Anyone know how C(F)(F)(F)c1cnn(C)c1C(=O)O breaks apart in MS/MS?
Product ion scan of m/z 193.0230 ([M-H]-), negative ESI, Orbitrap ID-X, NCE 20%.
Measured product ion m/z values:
above 30% of base peak: 122.0219	149.0327 [C5H4F3N2-]
5-30%: 102.0157
